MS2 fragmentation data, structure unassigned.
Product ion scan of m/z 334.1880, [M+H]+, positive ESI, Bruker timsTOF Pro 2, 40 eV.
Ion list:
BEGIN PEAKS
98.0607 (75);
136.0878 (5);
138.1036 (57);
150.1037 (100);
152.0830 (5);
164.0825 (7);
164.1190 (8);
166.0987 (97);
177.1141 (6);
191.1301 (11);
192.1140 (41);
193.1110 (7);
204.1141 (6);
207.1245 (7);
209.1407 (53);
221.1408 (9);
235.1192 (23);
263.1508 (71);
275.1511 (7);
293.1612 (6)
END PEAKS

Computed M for [M+H]+: 334.1880 - 1.0073 = 333.1807
Formula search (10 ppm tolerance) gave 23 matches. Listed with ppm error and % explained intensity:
C16H23N5O3 +1.9 ppm, 100%
C10H24N9O2P +5.0 ppm, 100%
C14H22F3N5O +9.2 ppm, 98%
C16H28FNO3S +10.0 ppm, 98%
Fragment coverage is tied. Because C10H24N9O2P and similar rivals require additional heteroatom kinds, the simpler C16H23N5O3 is chosen (+1.9 ppm; RDBE 8).
Fragment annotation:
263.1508 C13H19N4O2+, loss of C3H5NO
209.1407 C10H17N4O+, loss of C6H7NO2
192.1140 C10H14N3O+, loss of C6H10N2O2
166.0987 C8H12N3O+, loss of C8H12N2O2
150.1037 C8H12N3+, loss of C8H12N2O3
138.1036 C7H12N3+, loss of C9H12N2O3
98.0607 C5H8NO+, loss of C11H16N4O2
Fragments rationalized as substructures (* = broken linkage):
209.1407 *N1CCOC(c2ccnc(N(C)C)n2)C1
192.1140 *CCOC(C*)c1ccnc(N(C)C)n1
150.1037 *CC(*)c1ccnc(N(C)C)n1
138.1036 *C(*)c1ccnc(N(C)C)n1
Output: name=1-(3-{2-[2-(dimethylamino)pyrimidin-4-yl]morpholine-4-carbonyl}azetidin-1-yl)ethan-1-one; formula=C16H23N5O3; smiles=C1(c2ccnc(N(C)C)n2)CN(C(=O)C2CN(C(C)=O)C2)CCO1
